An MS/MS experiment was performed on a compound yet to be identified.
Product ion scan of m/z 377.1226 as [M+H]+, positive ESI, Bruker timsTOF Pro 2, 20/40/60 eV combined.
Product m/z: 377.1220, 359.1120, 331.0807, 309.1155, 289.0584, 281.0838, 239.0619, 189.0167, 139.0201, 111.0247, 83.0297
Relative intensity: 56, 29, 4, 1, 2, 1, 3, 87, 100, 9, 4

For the [M+H]+ case the neutral comes to 377.1226 - 1.0073 = 376.1153 Da.
132 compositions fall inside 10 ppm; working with C18H15F3N4O2 (+1.6 ppm; RDBE 12).
Peak-by-peak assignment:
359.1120 C18H14F3N4O+, loss of water (H2O)
331.0807 C16H10F3N4O+, loss of C2H6O
189.0167 C8H4F3O2+, loss of C10H12N4
139.0201 C7H4FO2+, loss of C11H12F2N4
83.0297 C5H4F+, loss of C13H12F2N4O2
The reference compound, CCc1n[nH]c(-c2ccccc2NC(=O)c2ccc(OC(F)F)c(F)c2)n1, has the formula C18H15F3N4O2.
